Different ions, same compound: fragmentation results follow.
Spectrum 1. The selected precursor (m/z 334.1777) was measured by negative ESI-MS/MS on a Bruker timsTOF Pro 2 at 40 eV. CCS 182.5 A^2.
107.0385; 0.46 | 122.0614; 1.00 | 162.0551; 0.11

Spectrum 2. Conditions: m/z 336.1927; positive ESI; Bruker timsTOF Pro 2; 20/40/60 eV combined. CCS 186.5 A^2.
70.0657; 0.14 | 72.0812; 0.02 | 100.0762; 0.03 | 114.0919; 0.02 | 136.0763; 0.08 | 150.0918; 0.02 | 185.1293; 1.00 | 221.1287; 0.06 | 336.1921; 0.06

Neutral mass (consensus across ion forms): 335.1850 from 334.1777 as [M-H]-; 335.1854 from 336.1927 as [M+H]+
Q: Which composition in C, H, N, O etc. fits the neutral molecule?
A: C17H25N3O4
Q: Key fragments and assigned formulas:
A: from the [M-H]- precursor, 162.0551 C9H8NO2-, 122.0614 C7H8NO-, 107.0385 C6H5NO-
Q: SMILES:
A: COc1cccc(NC(=O)C(C)N(C)CC(=O)N2CCOCC2)c1
